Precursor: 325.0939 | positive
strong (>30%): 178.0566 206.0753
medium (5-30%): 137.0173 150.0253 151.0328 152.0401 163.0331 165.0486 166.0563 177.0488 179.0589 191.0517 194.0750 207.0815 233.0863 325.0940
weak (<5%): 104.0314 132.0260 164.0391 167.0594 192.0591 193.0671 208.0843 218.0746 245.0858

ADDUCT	[M+H]+
NEUTRAL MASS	324.0856
FORMULA	C14H14F2N4OS
FRAGMENTS	194.0750 C9H12N3S+; 165.0486 C8H9N2S+; 151.0328 C7H7N2S+; 132.0260 C5H4F2NO+
SMILES	CCc1cc2c(NCc3cc(C(F)F)on3)nc(C)nc2s1
INSTRUMENT	Bruker timsTOF Pro 2
COLLISION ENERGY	40 eV
